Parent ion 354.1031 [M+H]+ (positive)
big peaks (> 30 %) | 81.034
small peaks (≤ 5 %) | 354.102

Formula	C17H15N5O2S
Smiles	Cc1ccc(-c2nc(CSc3nncn3Cc3ccco3)no2)cc1
Instrument	Bruker timsTOF Pro 2
Collision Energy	20/40/60 eV combined
Ccs	183.7
